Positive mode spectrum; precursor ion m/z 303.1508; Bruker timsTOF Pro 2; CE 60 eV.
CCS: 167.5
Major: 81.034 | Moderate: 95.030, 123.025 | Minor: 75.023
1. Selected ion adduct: [M+H]+
2. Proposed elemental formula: C17H19FN2O2
3. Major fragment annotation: 123.025 C7H4FO+, 95.030 C6H4F+, 81.034 C5H5O+
4. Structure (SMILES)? C1(NCc2ccco2)CCN(C(=O)c2ccccc2F)CC1
